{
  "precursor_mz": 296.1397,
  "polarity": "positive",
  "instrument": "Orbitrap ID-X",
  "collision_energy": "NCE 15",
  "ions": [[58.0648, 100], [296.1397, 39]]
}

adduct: [M+H]+
formula: C17H17N3O2
class: Benzoquinolines
groups: amide; tertiary amine; benzene ring; pyridine
smiles: [nH]1c(=O)c2ccccc2c2cc(NC(=O)CN(C)C)ccc12
name: PJ34
